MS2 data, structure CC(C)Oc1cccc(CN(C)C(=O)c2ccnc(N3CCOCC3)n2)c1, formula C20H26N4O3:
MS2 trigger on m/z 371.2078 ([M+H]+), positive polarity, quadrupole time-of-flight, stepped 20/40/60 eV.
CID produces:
DOMINANT (above 30% of base peak): 107.050 [C7H7O+]	149.096 [C10H13O+]	371.209 [C20H27N4O3+]
INTERMEDIATE (5-30%): 77.039 [C6H5+]	79.055 [C6H7+]	221.103 [C10H13N4O2+]
MINOR (below 5%): 329.161 [C17H21N4O3+]
Collision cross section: 190.7
